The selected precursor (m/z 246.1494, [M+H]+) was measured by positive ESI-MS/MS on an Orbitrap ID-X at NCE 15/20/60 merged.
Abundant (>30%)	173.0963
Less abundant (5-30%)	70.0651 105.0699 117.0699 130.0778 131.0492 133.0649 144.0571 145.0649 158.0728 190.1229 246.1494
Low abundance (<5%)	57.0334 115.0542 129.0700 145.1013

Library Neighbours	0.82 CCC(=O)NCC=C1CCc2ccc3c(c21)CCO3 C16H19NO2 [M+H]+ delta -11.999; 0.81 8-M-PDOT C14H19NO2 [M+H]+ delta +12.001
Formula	C15H19NO2
Precursor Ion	C15H20NO2+
Fragments	190.1229 C12H16NO+; 173.0963 C12H13O+; 158.0728 C11H10O+
Class	Organoheterocyclic compounds > Coumarans
Smiles	CCC(=O)NCC1CC1c1cccc2c1CCO2
Name	Tasimelteon
